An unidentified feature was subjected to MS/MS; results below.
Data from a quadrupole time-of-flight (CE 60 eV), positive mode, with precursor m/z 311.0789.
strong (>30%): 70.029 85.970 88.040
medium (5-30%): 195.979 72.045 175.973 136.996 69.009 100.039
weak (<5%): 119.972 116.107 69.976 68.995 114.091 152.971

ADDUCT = [M+H]+
FORMULA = C10H13F3N4O2S
SMILES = CCC1COCCN1C(=O)Nc1nnc(C(F)(F)F)s1
